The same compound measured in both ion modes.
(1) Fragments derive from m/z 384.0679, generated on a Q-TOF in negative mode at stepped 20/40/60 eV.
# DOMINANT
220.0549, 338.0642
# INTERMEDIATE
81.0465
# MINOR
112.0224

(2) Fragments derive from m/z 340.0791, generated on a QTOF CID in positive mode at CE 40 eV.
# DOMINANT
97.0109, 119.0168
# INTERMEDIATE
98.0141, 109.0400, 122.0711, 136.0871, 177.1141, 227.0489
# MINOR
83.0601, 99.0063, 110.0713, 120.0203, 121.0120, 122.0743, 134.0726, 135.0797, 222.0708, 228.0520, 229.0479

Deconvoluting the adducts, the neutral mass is 339.0697 from 384.0679 as [M+HCOO]-; 339.0718 from 340.0791 as [M+H]+.
formula: C14H17N3O3S2
fragments: from the [M+H]+ precursor, 227.0489 C9H11N2O3S+; 136.0871 C7H10N3+; 119.0168 C4H7O2S+; 109.0400 C5H5N2O+; 97.0109 C5H5S+
smiles: C(=O)(NCc1ccsc1)c1cnn(C2CCS(=O)(=O)C2)c1C
